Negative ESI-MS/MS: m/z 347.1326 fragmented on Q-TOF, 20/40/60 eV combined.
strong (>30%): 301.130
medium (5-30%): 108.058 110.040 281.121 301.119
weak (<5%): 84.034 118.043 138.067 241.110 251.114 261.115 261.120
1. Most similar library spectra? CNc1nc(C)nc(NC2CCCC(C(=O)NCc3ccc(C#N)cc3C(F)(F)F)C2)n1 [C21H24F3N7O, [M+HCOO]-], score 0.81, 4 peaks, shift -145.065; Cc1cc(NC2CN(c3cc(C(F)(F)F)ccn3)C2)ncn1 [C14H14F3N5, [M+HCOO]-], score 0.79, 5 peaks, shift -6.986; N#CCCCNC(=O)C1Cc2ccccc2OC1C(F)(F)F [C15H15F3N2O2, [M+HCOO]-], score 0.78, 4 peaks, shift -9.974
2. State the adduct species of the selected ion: [M+HCOO]-
3. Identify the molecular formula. C13H17F3N4O
4. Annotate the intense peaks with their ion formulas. 301.130 C13H16F3N4O-; 281.121 C13H15F2N4O-; 261.115 C13H14FN4O-; 241.110 C13H13N4O-; 138.067 C6H8N3O-; 110.040 C6H5FN-
5. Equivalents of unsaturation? 6
6. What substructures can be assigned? alcohol, secondary amine, piperidine, pyrrolidine, pyrimidine, trifluoromethyl
7. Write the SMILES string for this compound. Cc1cc(NCC23CNCC2(C(F)(F)F)C3)nc(CO)n1
